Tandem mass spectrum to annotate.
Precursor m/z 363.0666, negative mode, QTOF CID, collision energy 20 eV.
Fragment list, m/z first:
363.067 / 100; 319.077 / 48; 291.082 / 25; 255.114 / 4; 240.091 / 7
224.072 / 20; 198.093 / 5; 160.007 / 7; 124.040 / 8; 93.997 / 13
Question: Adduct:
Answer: [M-H]-
Question: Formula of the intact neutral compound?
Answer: C16H16N2O6S
Question: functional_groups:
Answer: carboxylic acid, amide, sulfonamide, benzene ring, furan
Question: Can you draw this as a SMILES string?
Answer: CNS(=O)(=O)c1ccc(C(=O)N2Cc3ccccc3CC2C(=O)O)o1
Question: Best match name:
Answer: 2-[5-(methylsulfamoyl)furan-2-carbonyl]-1,2,3,4-tetrahydroisoquinoline-3-carboxylic acid
